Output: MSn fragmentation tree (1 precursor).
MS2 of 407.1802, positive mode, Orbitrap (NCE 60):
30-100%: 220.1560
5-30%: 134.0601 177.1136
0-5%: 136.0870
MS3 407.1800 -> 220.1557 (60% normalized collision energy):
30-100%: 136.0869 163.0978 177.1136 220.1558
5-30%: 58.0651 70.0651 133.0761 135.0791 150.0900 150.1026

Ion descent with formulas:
C19H22F3N6O+ -(C8H4F3NO)-> C11H18N5+
Precursor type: [M+H]+
Elemental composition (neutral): C19H21F3N6O
Putative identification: 4-{3-METHYL-2H,3H-IMIDAZO[1,2-C]PYRIMIDIN-7-YL}-N-[4-(TRIFLUOROMETHYL)PHENYL]PIPERAZINE-1-CARBOXAMIDE
Report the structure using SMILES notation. C1CN(C(=O)Nc2ccc(C(F)(F)F)cc2)CCN1C1=CC2=NCC(C)N2C=N1
